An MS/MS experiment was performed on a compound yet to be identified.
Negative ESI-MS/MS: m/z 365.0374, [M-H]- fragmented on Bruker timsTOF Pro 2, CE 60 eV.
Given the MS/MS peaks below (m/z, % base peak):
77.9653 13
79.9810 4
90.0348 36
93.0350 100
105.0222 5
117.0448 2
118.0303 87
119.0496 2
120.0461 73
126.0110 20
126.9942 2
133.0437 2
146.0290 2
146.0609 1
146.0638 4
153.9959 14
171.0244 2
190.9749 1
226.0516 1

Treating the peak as [M-H]- leaves a neutral of 365.0374 + 1.0073 = 366.0447 Da.
Accurate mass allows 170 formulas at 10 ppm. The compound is C16H15ClN2O4S (+1.6 ppm, 10 rings plus double bonds).
Key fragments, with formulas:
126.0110 C6H5ClN-, loss of C10H9NO4S
120.0461 C7H6NO-, loss of C9H8ClNO3S
118.0303 C7H4NO-, loss of C9H10ClNO3S
93.0350 C6H5O-, loss of C10H9ClN2O3S
90.0348 C6H4N-, loss of C10H10ClNO4S
Solution: 2-chloro-N-(3,4-dihydro-2H-1-benzopyran-4-yl)-4-sulfamoylbenzamide (C16H15ClN2O4S), SMILES c1(C(=O)NC2CCOc3ccccc32)ccc(S(N)(=O)=O)cc1Cl.
